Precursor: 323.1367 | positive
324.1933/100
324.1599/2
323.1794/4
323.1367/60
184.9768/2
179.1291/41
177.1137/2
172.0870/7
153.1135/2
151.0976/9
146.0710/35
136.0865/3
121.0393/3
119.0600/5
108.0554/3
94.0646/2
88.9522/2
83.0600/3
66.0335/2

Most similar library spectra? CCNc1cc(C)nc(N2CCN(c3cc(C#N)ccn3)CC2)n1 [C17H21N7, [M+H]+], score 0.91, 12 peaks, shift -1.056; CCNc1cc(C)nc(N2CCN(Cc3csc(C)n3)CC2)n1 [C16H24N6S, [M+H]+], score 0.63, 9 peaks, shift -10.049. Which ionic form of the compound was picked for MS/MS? [M+Na]+. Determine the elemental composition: C17H20N2O3. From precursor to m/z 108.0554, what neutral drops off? C12H11N2O2. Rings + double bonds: 9. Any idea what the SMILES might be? CCN(CC)C(=O)c1cccnc1Oc1ccccc1OC. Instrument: Orbitrap ID-X. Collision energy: stepped or merged NCE 20/45/60.
